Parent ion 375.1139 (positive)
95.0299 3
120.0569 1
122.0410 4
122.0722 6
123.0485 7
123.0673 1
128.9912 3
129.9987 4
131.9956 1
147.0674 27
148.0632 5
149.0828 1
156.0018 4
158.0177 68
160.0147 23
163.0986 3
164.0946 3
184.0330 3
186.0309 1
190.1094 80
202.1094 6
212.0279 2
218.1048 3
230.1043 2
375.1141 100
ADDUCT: [M+H]+
NEUTRAL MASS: 374.1058
FORMULA: C17H16ClFN6O
SMILES: Cc1nc(NC2CCN(c3ccc(F)c(Cl)c3)C2=O)c2cnn(C)c2n1
INSTRUMENT: Bruker timsTOF Pro 2
COLLISION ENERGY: 20/40/60 eV combined
CCS: 191.1
